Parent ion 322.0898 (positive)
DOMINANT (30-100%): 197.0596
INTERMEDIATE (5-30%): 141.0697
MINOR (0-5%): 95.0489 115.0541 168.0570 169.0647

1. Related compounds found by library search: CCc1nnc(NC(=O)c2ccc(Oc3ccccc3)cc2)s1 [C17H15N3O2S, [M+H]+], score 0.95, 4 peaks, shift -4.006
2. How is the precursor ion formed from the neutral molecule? [M+H-H2O]+
3. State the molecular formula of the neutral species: C19H17NO3S
4. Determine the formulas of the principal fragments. 197.0596 C13H9O2+; 141.0697 C11H9+
5. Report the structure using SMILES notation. O=C(NCC(O)c1cccs1)c1ccccc1Oc1ccccc1
6. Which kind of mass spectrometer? Orbitrap ID-X
7. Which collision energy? 60% (normalized)
